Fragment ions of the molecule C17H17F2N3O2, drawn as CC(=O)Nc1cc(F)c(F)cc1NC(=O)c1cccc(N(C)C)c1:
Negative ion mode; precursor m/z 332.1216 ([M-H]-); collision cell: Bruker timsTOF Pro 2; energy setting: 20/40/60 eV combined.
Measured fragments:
169.022	287	C7H3F2N2O-
228.049	21
256.069	483	C14H8F2N3-
272.100	536	C15H12F2N3-
274.080	125	C14H10F2N3O-
290.110	999	C15H14F2N3O-
332.120	724	C17H16F2N3O2-
